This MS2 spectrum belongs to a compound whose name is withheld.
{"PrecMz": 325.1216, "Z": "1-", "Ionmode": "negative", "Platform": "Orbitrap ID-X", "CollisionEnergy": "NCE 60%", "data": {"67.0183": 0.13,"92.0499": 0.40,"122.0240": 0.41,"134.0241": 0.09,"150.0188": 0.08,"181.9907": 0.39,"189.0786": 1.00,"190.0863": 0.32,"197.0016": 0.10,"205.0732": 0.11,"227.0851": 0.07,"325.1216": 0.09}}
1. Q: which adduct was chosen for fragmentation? [M-H]-
2. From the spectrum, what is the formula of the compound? C15H22N2O4S
3. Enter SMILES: CC(C)(C)NS(=O)(=O)c1ccc(NC(=O)C2CCCO2)cc1
